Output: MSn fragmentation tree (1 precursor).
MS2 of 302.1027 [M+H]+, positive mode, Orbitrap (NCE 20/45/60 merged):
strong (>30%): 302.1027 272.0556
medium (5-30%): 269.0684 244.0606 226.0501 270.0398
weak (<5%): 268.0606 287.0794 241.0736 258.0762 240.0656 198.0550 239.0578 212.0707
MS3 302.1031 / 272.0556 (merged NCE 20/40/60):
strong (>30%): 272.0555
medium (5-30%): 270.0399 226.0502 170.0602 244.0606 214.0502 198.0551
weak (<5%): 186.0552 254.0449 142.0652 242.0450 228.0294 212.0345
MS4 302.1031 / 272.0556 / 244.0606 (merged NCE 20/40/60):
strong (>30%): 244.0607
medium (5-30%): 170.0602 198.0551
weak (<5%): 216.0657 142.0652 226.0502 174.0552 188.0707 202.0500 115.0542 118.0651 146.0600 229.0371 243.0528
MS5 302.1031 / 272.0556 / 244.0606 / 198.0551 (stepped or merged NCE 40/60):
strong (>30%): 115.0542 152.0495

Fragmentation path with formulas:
C16H16NO5+, minus C2H6 gives C14H10NO5+, minus CO gives C13H10NO4+, minus CH2O2 gives C12H8NO2+
- Candidate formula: C16H15NO5
- Compound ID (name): 1,5-dihydroxy-2,3-dimethoxy-10-methyl-9-acridone
- Proposed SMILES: COc1cc2c(c(O)c1OC)c(=O)c1cccc(O)c1n2C
